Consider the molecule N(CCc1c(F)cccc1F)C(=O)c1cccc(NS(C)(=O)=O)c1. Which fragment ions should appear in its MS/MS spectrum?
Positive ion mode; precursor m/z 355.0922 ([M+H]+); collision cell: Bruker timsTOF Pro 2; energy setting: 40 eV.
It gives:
**+ up to 5%** 355.0949 [C16H17F2N2O3S+]; 91.0413 [C6H5N+]
**++ 5 to 30%** 198.0223 [C8H8NO3S+]; 170.0273 [C7H8NO2S+]; 149.0713 [C8H9N2O+]; 136.0634 [C7H8N2O+]; 119.0370 [C7H5NO+]; 108.0447; 101.0387 [C8H5+]; 93.0570 [C6H7N+]; 92.0495 [C6H6N+]
**+++ over 30%** 276.1074 [C15H14F2N2O+]; 141.0513 [C8H7F2+]; 121.0453 [C8H6F+]; 120.0444 [C7H6NO+]
